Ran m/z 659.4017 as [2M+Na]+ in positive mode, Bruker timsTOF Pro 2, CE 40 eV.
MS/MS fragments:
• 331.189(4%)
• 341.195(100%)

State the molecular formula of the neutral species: C17H26N4O2. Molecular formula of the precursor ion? C34H52N8NaO4+. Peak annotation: 341.195 C17H26N4NaO2+.
